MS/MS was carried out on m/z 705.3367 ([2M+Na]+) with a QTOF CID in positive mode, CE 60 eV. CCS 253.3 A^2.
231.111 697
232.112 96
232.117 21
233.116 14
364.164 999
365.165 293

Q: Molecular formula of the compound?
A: C19H23N3O3
Q: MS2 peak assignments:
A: 364.164 C19H23N3NaO3+; 231.111 C11H16N2NaO2+
Q: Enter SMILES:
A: Cc1ccc(NC(=O)N2CCC(NC(=O)c3occc3C)CC2)cc1
